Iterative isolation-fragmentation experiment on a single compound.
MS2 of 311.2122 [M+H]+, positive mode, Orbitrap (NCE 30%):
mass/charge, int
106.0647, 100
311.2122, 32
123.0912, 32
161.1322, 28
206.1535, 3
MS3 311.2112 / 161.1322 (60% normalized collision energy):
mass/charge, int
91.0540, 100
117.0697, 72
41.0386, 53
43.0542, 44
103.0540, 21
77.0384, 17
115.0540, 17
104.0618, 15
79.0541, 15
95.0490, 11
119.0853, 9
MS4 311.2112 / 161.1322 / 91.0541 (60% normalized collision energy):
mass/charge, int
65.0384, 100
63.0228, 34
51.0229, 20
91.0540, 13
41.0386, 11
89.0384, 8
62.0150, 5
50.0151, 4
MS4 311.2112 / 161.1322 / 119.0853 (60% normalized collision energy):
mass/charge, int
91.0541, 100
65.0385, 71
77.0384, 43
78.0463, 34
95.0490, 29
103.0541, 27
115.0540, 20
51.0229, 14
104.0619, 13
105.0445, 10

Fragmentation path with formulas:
C20H27N2O+, minus C8H10N2O gives C12H17+, minus C5H10 gives C7H7+
C20H27N2O+, minus C8H10N2O gives C12H17+, minus C3H6 gives C9H11+
1. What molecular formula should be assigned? C20H26N2O
2. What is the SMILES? CC(C)Cc1ccc(C(C)C(=O)NCCc2ccccn2)cc1
3. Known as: 2-[4-(2-methylpropyl)phenyl]-N-[2-(pyridin-2-yl)ethyl]propanamide
